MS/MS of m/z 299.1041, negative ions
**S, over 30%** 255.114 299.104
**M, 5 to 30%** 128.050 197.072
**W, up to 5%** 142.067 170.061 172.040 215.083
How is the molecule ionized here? [M-H]-. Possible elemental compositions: C16H16N2O4 (+1.2 ppm), C17H17FN2S (+5.8 ppm), C10H18F2N2O6 (-6.4 ppm); 42 CHNOPSFCl formulas within 10 ppm. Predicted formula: C16H16N2O4. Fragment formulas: 255.114 C15H15N2O2-; 197.072 C12H9N2O-; 128.050 C9H6N-. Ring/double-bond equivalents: 10. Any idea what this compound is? 2-[4-(quinoline-6-carbonyl)morpholin-3-yl]acetic acid. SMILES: O=C(O)CC1COCCN1C(=O)c1ccc2ncccc2c1. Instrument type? Bruker timsTOF Pro 2. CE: stepped 20/40/60 eV. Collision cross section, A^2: 170.4.
